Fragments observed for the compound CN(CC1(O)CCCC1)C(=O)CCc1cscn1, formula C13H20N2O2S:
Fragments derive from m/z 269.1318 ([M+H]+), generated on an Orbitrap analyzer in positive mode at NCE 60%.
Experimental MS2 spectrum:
SMALL PEAKS (below 5%): m/z 79.0539; 112.1118; 116.0162
MID-SIZE PEAKS (5-30%): m/z 81.0696; 85.0104; 98.0056
BIG PEAKS (above 30% of base peak): m/z 112.0212; 140.0162
